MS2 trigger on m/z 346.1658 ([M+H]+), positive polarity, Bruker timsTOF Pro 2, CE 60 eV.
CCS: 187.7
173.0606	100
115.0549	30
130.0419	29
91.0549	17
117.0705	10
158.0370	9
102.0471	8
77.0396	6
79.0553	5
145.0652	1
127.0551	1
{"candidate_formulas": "C16H24FNO6 (-0.7 ppm), C19H23NO5 (+2.6 ppm), C11H27N3O7S (+4.5 ppm), C9H22ClF2N9O (-5.4 ppm), C12H28FN3O3S2 (+8.4 ppm); 48 CHNOPSFCl formulas within 10 ppm", "formula": "C19H23NO5", "fragments": "173.0606 C11H9O2+; 158.0370 C10H6O2+; 130.0419 C9H6O+; 117.0705 C9H9+; 115.0549 C9H7+; 102.0471 C8H6+; 91.0549 C7H7+; 77.0396 C6H5+", "diagnostic_ions": "91.0549 = benzyl/tropylium; 77.0396 = phenyl", "smiles": "CCc1ccc2occ(C(=O)NCC3CC(C(=O)OC)CC3O)c2c1"}
